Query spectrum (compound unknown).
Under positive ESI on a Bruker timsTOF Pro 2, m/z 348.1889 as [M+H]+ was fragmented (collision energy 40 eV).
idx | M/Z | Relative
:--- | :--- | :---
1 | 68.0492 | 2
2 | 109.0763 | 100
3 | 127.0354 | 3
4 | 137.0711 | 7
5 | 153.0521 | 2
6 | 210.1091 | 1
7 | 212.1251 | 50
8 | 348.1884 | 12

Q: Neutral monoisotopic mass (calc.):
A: 347.1809
Q: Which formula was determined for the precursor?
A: C19H24F2N3O+
Q: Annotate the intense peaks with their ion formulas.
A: 212.1251 C12H16F2N+, 137.0711 C7H9N2O+, 109.0763 C6H9N2+
Q: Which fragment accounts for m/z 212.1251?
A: C12H16F2N+
Q: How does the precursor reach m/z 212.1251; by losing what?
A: C7H8N2O
Q: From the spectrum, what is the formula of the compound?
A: C19H23F2N3O
Q: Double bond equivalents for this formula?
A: 9
Q: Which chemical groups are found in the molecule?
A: amide, benzene ring, piperidine, pyrazole, aryl fluoride
Q: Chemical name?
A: 1-{4-[(2,3-difluorophenyl)methyl]piperidin-1-yl}-2-(3,5-dimethyl-1H-pyrazol-4-yl)ethan-1-one
Q: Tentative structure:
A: C1CN(C(=O)Cc2c(C)n[nH]c2C)CCC1Cc1cccc(F)c1F
